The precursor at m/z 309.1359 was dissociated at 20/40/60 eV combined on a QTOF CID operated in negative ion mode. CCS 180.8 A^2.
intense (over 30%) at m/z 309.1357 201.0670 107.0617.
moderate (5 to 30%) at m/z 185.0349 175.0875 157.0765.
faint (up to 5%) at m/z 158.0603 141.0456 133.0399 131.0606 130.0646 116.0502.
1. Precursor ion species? [M-H]-
2. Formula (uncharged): C17H18N4O2
3. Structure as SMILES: Cc1cnccc1NC(=O)C1CC1C(=O)Nc1ccncc1C
